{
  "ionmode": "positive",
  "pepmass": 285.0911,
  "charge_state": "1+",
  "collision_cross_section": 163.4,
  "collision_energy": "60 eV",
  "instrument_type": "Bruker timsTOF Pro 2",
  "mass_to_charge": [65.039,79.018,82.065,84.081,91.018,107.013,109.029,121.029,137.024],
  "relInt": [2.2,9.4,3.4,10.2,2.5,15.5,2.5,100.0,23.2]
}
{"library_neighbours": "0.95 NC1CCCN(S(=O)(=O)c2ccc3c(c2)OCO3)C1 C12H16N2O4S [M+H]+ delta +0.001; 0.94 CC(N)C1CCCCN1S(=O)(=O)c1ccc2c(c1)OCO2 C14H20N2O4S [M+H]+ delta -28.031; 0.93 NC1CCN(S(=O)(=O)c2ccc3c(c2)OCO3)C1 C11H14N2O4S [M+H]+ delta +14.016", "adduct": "[M+H]+", "formula": "C12H16N2O4S", "smiles": "CC1C(N)CCN1S(=O)(=O)c1ccc2c(c1)OCO2"}
